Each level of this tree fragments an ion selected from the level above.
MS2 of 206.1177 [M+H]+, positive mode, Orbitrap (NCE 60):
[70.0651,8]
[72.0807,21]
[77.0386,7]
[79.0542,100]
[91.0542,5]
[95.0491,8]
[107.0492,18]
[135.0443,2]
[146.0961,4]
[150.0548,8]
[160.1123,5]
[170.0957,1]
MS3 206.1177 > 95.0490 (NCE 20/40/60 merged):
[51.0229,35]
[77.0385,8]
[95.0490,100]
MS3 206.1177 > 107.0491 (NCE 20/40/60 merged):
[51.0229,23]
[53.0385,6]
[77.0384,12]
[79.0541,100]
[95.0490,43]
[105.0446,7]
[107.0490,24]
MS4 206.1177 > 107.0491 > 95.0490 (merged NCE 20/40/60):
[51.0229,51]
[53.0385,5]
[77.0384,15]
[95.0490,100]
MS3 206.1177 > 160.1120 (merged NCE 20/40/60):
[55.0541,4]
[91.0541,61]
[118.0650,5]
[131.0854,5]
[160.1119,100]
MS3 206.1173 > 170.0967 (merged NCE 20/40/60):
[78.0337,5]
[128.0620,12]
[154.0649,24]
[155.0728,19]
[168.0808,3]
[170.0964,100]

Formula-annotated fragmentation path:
C12H16NO2+ -(C6H9NO)-> C6H7O+
C12H16NO2+ -(C5H9NO)-> C7H7O+ -(C)-> C6H7O+
C12H16NO2+ -(CH2O2)-> C11H14N+
C12H16NO2+ -(H4O2)-> C12H12N+
1. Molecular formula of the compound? C12H15NO2
2. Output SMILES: O=C(O)C(c1ccccc1)N1CCCC1
